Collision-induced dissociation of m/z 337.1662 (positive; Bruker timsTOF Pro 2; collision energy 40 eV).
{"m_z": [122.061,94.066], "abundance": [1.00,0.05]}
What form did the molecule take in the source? [M+H]+
Molecule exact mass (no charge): 336.1586
Formulas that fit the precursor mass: C11H22ClFN8O (0.0 ppm), C19H20N4O2 (+0.9 ppm), C11H24N6O4S (+2.8 ppm); 44 CHNOPSFCl formulas within 10 ppm
Formula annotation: C19H20N4O2
Major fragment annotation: 122.061 C7H8NO+; 94.066 C6H8N+
Proposed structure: Cc1nnc(C2Cc3ccccc3CN2C(=O)c2ccc(C)n2C)o1
